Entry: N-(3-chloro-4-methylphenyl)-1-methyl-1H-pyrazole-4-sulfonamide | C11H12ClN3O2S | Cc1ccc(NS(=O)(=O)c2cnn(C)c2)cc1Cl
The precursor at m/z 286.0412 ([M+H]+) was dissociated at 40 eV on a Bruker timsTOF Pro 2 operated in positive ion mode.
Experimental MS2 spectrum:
[82.0526]=100 C4H6N2+;[141.0344]=56;[106.0653]=50 C7H8N+;[140.0266]=44 C7H7ClN+;[81.0446]=29 C4H5N2+;[77.0386]=6 C6H5+;[104.0491]=5 C7H6N+;[113.0155]=4 C6H6Cl+
